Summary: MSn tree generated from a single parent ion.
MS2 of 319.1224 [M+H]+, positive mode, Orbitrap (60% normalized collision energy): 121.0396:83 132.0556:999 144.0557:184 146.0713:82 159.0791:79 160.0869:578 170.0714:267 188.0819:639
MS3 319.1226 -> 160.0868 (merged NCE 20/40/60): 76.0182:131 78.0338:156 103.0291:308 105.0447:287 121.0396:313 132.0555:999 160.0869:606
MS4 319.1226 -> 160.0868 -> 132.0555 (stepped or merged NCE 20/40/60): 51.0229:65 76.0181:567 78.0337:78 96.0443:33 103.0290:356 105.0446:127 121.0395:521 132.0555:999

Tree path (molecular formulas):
C15H19N4O2S+ -(C6H9NO2S)-> C9H10N3+ -(C2H4)-> C7H6N3+
Q: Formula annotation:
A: C15H18N4O2S
Q: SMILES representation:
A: N#Cc1cccc(N2CCOC(C(=O)N3CCSCC3)C2)n1
Q: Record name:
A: 6-[2-(Thiomorpholine-4-carbonyl)morpholin-4-yl]pyridine-2-carbonitrile
